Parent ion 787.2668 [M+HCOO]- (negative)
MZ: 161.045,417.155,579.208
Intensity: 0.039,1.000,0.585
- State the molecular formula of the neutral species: C34H46O18
- Parent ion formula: C35H47O20-
- Assign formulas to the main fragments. 579.208 C28H35O13-, 417.155 C22H25O8-, 161.045 C6H9O5-
- Which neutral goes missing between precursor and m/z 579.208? C7H12O7
- What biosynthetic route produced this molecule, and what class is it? Shikimates and Phenylpropanoids / Lignans / Furofuranoid lignans
- Any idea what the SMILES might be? COc1cc(C2OCC3C(c4cc(OC)c(OC5OC(CO)C(O)C(O)C5O)c(OC)c4)OCC23)cc(OC)c1OC1OC(CO)C(O)C(O)C1O
- Compound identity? Liriodendrin
- Biological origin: Eleutherococcus senticosus, Viscum album and 29 more
- Instrument: Orbitrap ID-X
- CE: NCE 15%
